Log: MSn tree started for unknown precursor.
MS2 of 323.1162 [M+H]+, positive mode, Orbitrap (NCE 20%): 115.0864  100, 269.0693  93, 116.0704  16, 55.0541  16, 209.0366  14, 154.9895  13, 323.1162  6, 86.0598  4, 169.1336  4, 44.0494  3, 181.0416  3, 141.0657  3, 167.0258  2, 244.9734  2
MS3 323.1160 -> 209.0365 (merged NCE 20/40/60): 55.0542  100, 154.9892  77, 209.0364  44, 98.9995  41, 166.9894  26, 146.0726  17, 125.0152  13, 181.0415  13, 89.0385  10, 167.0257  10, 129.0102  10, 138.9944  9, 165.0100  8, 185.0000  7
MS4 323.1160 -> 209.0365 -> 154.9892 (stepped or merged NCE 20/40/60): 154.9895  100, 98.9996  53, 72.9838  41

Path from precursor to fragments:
C16H20ClN2O3+ -(C5H10N2O)-> C11H10ClO2+ -(C4H6)-> C7H4ClO2+
Question: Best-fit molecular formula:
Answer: C16H19ClN2O3
Question: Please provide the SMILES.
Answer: CNC(=O)C1CN(C(=O)c2c(Cl)cccc2OCC2CC2)C1
